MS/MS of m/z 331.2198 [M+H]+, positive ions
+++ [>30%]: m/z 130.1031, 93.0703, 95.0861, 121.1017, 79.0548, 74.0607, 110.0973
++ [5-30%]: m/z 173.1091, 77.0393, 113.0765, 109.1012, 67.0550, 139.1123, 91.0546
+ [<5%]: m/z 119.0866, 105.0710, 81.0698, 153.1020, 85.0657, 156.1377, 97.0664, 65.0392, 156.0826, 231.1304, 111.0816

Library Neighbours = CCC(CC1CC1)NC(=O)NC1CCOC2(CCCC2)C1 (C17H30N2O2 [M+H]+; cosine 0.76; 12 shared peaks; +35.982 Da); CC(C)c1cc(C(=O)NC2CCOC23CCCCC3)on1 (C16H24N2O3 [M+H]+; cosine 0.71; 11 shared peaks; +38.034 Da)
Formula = C17H28F2N2O2
Fragments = 173.1091 C8H14FN2O+; 130.1031 C7H13FN+; 121.1017 C9H13+; 110.0973 C7H12N+; 95.0861 C7H11+; 93.0703 C7H9+; 79.0548 C6H7+; 74.0607 C3H8NO+
Smiles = C1(NC(=O)NCC2CCC(F)(F)CC2)CCOC2(CCCC2)C1
Instrument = Bruker timsTOF Pro 2
Collision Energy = 40 eV
Ccs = 183.1
